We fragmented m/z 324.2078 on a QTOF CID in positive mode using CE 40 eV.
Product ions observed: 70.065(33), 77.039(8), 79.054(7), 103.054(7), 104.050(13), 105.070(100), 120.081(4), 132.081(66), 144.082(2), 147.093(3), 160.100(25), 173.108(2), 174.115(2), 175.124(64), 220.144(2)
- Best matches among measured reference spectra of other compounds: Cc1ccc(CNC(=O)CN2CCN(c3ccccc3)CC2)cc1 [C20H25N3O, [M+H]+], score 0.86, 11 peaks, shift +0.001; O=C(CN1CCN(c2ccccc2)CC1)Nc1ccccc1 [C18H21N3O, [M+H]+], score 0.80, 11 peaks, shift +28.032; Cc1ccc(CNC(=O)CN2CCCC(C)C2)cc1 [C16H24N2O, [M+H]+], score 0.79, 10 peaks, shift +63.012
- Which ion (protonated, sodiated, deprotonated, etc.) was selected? [M+H]+
- Give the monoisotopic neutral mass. 323.1998
- Possible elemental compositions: C20H25N3O (+2.4 ppm), C10H26FN9S (-3.3 ppm), C14H27F2N3O3 (-4.7 ppm); 16 CHNOPSFCl formulas within 10 ppm
- Elemental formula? C20H25N3O
- Interpreted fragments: 175.124 C11H15N2+; 160.100 C10H12N2+; 132.081 C9H10N+; 105.070 C8H9+; 104.050 C7H6N+; 103.054 C8H7+; 77.039 C6H5+; 70.065 C4H8N+
- Identify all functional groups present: amide, tertiary amine, aniline nitrogen, benzene ring, piperazine
- Propose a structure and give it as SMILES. c1ccccc1N1CCN(CC(=O)NC(C)c2ccccc2)CC1
- Name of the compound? N-(1-phenylethyl)-2-(4-phenylpiperazin-1-yl)acetamide
